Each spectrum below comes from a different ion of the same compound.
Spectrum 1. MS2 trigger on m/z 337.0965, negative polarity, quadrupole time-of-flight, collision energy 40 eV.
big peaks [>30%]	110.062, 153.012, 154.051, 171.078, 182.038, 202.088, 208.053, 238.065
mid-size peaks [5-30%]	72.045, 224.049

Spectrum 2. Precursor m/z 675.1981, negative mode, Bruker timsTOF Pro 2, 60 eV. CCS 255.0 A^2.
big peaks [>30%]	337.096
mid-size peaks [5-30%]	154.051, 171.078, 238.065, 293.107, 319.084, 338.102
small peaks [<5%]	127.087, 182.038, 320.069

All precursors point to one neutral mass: 338.1038 from 337.0965 as [M-H]-; 338.1027 from 675.1981 as [2M-H]-.
Q: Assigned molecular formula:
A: C16H19ClN2O4
Q: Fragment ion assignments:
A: from the [2M-H]- precursor, 337.096 C16H18ClN2O4-; 293.107 C15H18ClN2O2-; 238.065 C12H13ClNO2-; 171.078 C7H11N2O3-; 154.051 C7H8NO3-
Q: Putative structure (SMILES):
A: O=C(NCc1cc(Cl)cc2c1OCC2)C1CCC(C(=O)O)NC1
Q: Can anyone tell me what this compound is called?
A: 5-{[(5-chloro-2,3-dihydro-1-benzofuran-7-yl)methyl]carbamoyl}piperidine-2-carboxylic acid
